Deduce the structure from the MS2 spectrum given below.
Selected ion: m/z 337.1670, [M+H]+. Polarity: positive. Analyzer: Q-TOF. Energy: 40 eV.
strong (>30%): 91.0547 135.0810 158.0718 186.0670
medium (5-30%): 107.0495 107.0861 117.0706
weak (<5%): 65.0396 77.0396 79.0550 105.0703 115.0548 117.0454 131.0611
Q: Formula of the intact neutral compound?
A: C19H20N4O2
Q: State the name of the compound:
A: N-[(2-ethoxyphenyl)methyl]-4-(1-methyl-1H-1,2,4-triazol-3-yl)benzamide
Q: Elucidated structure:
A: CCOc1ccccc1CNC(=O)c1ccc(-c2ncn(C)n2)cc1
